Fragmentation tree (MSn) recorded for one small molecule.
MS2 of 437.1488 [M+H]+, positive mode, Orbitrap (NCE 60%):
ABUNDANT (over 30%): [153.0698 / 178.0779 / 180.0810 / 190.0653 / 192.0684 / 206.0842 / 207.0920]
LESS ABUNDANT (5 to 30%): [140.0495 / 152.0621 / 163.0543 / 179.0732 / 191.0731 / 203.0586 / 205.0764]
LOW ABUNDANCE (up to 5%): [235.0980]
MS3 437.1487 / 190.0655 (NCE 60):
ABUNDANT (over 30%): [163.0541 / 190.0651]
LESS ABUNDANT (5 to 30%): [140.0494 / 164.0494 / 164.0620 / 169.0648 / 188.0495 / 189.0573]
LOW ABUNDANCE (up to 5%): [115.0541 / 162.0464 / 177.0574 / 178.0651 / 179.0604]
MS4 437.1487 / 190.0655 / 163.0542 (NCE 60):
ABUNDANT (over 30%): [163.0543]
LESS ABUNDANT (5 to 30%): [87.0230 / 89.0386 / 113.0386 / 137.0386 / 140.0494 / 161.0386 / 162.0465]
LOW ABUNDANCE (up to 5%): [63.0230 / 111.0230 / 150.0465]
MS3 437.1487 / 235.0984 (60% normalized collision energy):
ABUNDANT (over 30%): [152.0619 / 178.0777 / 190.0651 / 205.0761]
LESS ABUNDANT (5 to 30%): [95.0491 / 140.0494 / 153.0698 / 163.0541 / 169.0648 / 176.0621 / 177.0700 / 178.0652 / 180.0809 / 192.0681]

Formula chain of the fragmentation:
C22H22ClN6O2+, minus C8H11ClN2O2 gives C14H11N4+
- Which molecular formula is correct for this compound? C22H21ClN6O2
- Class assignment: Biphenyls and derivatives
- SMILES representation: CCCCc1nc(Cl)c(C(=O)O)n1Cc1ccc(-c2ccccc2-c2nn[nH]n2)cc1
- What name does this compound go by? Losartan carboxylic acid
